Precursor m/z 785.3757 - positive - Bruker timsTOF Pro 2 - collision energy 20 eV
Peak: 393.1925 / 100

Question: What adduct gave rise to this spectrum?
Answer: [2M+H]+
Question: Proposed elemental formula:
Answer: C22H24N4O3
Question: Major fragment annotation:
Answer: 393.1925 C22H25N4O3+
